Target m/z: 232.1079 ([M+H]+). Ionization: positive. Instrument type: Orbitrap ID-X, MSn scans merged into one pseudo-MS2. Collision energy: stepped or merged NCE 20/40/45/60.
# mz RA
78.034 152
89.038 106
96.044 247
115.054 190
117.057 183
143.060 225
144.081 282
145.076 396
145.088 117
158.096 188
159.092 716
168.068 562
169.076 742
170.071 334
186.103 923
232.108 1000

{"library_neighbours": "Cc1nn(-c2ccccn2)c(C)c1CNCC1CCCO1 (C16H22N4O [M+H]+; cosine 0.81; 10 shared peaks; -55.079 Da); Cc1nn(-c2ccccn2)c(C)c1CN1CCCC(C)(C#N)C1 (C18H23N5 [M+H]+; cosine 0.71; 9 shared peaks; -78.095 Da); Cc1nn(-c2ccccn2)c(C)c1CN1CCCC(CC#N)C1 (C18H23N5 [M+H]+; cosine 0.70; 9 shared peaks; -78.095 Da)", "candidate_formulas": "C12H13N3O2 (-0.7 ppm), C9H17ClF3N (+2.0 ppm), C7H14ClN7 (+3.0 ppm), C7H13F4N3O (+5.0 ppm); 5 CHNOPSFCl formulas within 5 ppm", "formula": "C12H13N3O2", "fragments": "186.103 C11H12N3+; 169.076 C11H9N2+; 168.068 C11H8N2+", "smiles": "Cc1nn(-c2ccccn2)c(C)c1CC(=O)O"}
